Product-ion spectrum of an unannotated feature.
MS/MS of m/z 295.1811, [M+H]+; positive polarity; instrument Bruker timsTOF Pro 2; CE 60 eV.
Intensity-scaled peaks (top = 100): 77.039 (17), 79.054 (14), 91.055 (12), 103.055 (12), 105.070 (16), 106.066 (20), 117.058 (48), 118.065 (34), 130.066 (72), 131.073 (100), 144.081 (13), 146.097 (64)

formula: C19H22N2O
smiles: CCc1ccc(NC(=O)C2CC(C)Nc3ccccc32)cc1
